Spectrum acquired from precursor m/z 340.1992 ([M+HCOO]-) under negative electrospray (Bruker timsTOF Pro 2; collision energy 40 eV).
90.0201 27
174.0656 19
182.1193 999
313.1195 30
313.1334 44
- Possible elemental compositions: C14H25N5O2 (+0.6 ppm), C11H26FN5O3 (-3.3 ppm), C13H29NO6 (+5.1 ppm), C12H24F3N5 (+8.9 ppm), C14H30FNO2S (+9.7 ppm); 8 CHNOPSFCl formulas within 10 ppm
- Determine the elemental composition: C14H25N5O2
- Annotate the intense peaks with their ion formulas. 182.1193 C10H16NO2-
- Anyone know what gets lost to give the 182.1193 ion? C5H10N4O2
- Report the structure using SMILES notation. Cc1c(NC(=O)NC(C)(CO)C2CCCCC2)nnn1C
